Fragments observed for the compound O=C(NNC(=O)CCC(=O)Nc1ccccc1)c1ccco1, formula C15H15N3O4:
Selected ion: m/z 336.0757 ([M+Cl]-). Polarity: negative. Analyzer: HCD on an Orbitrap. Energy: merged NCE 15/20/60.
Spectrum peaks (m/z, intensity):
strong (>30%): 300.0985 [C15H14N3O4-]
medium (5-30%): 98.0242 [C4H4NO2-] 125.0350 [C5H5N2O2-] 207.0403 [C9H7N2O4-] 146.0605 [C9H8NO-] 57.0089 [CHN2O-] 174.0552 [C10H8NO2-] 92.0500 [C6H6N-]
weak (<5%): 41.9980 [CNO-]
